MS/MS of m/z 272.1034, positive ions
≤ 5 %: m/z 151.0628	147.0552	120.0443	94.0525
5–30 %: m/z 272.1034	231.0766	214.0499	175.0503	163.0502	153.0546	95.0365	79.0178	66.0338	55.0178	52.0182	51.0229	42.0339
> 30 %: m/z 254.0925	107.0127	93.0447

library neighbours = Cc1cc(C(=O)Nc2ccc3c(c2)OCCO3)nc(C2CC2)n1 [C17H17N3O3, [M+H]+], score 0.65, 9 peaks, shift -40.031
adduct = [M+H]+
neutral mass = 271.0957
formula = C14H13N3O3
precursor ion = C14H14N3O3+
fragments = 254.0925 C14H12N3O2+, 151.0628 C8H9NO2+, 120.0443 C7H6NO+, 107.0127 C6H3O2+, 95.0365 C5H5NO+, 94.0525 C5H6N2+, 93.0447 C5H5N2+, 79.0178 C5H3O+
neutral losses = H2O (water) to 254.0925
smiles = Cc1nccc(C(=O)Nc2ccc3c(c2)OCCO3)n1
instrument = Orbitrap ID-X, MSn scans merged into one pseudo-MS2
collision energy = NCE 20/30/40/60 merged
